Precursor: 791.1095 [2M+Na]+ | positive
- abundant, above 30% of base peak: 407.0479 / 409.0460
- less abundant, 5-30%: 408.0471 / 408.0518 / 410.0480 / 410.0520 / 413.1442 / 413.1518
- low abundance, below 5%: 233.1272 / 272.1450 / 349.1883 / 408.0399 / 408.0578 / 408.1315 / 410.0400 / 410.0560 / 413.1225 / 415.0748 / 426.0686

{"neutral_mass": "384.0586", "formula": "C18H17BrN4O", "fragments": "407.0479 C18H17BrN4NaO+", "rdbe": "12", "instrument": "Bruker timsTOF Pro 2", "collision_energy": "20/40/60 eV combined", "ccs": "267.2"}
